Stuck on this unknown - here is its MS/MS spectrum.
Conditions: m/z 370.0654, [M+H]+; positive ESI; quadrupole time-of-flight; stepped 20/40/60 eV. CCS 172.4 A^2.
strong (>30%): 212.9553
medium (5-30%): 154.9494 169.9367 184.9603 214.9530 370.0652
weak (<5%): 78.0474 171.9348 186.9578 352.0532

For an [M+H]+ ion, the uncharged species has mass 370.0654 - 1.0073 = 369.0581 Da.
Allowing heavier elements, C16H20BrNO4 fits at +1.5 ppm (RDBE 7).
What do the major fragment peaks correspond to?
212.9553 C8H6BrO2+, loss of C8H15NO2
184.9603 C7H6BrO+, loss of C9H15NO3
169.9367 C6H3BrO+, loss of C10H18NO3
154.9494 C6H4Br+, loss of C10H17NO4
78.0474 C6H6+, loss of C10H15BrNO4
Explained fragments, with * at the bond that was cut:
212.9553 *C(=O)c1cc(OC)ccc1Br
184.9603 *c1cc(OC)ccc1Br
169.9367 *Oc1ccc(Br)c(*)c1
154.9494 *c1ccc(Br)c(*)c1
With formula C16H20BrNO4, the structure that explains the spectrum is COc1ccc(Br)c(C(=O)N2CCCC(CCC(=O)O)C2)c1.
WARNING: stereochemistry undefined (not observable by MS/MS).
